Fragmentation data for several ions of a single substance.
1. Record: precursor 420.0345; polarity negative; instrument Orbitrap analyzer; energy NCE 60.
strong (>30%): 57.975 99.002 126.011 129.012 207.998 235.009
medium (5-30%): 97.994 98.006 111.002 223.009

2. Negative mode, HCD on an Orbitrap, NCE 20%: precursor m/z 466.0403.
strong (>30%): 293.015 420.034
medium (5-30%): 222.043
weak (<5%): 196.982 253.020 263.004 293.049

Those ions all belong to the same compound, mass 421.0418 from 420.0345 as [M-H]-, 421.0421 from 466.0403 as [M+HCOO]-.
1. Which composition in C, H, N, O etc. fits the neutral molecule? C19H17Cl2N3O2S
2. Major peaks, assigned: from the [M+HCOO]- precursor, 420.034 C19H16Cl2N3O2S-
3. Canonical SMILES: O=C(CSc1ncc(CO)n1Cc1ccc(Cl)cc1)Nc1cccc(Cl)c1
